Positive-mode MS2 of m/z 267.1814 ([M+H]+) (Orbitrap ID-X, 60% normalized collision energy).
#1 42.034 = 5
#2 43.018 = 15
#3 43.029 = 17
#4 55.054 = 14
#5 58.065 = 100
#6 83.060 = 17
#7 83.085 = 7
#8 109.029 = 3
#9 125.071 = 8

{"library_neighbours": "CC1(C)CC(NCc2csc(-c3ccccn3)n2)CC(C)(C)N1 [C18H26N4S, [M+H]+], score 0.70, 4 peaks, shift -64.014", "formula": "C13H22N4O2", "smiles": "Cc1nc(C(C)(C)NC(=O)NCC2CCCC2)no1"}
